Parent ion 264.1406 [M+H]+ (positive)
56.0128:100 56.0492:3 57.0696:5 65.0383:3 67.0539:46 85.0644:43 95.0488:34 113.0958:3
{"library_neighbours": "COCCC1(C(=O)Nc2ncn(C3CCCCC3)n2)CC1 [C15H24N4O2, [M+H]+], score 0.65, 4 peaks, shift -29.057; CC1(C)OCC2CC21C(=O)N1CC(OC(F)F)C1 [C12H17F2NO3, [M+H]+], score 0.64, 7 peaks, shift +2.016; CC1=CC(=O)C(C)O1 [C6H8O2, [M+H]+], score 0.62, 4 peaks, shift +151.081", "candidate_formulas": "C12H19F2NO3 (+0.1 ppm), C8H18FN7S (+1.8 ppm), C15H21NOS (-4.0 ppm), C15H18FNO2 (+4.4 ppm)", "formula": "C12H19F2NO3", "precursor_ion": "C12H20F2NO3+", "smiles": "CCOC1(C(=O)N2CC(OC(F)F)C2)CCCC1", "instrument": "Orbitrap ID-X", "collision_energy": "NCE 60"}
